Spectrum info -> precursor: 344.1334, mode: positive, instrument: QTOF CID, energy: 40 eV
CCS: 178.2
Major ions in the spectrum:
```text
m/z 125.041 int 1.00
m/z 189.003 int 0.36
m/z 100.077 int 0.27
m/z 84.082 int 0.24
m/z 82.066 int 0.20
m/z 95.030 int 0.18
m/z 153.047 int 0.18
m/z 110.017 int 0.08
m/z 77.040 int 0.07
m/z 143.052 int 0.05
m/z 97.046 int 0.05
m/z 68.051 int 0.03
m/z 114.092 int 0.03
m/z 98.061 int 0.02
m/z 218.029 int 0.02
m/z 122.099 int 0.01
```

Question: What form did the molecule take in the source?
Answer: [M+H]+
Question: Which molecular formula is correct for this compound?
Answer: C16H22FNO4S
Question: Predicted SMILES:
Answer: COc1cc(S(=O)(=O)N2CCC(OCC3CC3)CC2)ccc1F
